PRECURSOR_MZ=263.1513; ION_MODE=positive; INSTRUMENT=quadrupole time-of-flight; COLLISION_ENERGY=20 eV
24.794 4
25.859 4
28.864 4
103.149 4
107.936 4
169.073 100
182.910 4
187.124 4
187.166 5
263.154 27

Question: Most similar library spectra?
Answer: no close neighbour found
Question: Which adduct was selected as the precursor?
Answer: [M+H-H2O]+
Question: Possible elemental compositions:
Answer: C10H21FN4O4 (-0.3 ppm), C13H20N4O3 (+3.7 ppm), C13H20F4N2 (-6.0 ppm), C8H21ClN8O (+6.8 ppm); 12 CHNOPSFCl formulas within 10 ppm
Question: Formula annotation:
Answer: C13H20N4O3
Question: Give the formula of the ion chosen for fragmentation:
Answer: C13H19N4O2+
Question: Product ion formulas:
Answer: 169.073 C6H9N4O2+
Question: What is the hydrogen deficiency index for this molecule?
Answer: 6
Question: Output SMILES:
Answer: O(C)c1cc(NC(=O)NCC2(O)CCCCC2)ncn1
